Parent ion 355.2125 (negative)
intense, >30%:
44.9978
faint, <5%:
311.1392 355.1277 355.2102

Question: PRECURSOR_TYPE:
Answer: [M+HCOO]-
Question: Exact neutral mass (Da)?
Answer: 310.2144
Question: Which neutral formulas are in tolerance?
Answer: C18H30O4 (-0.4 ppm), C9H24F2N10 (-3.4 ppm), C15H31FO5 (-4.0 ppm), C11H27FN6O3 (+4.6 ppm), C19H26N4 (-4.7 ppm); 10 CHNOPSFCl formulas within 5 ppm
Question: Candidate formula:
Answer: C18H30O4
Question: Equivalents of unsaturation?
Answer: 4
Question: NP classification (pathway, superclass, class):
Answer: Terpenoids / Diterpenoids
Question: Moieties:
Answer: ketone, alcohol
Question: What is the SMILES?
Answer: CC(=O)C=CC1C(C)(O)C(O)C(O)C2C(C)(C)CCCC21C
Question: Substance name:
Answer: Sterebin A
Question: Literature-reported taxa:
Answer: Stevia rebaudiana
Question: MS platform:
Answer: Orbitrap ID-X
Question: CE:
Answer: 20% (normalized)
